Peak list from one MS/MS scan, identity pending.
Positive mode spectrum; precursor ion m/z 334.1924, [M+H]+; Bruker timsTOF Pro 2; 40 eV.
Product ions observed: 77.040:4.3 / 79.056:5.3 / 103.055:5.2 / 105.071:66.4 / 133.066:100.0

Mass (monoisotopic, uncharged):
333.1841
Which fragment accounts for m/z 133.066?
C9H9O+
The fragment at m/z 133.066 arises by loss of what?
C12H15N3
Chemical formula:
C21H23N3O
functional_groups:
amide, tertiary amine, nitrile, benzene ring, piperazine
Molecular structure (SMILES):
Cc1ccc(C)c(C(=O)N2CCN(Cc3ccc(C#N)cc3)CC2)c1
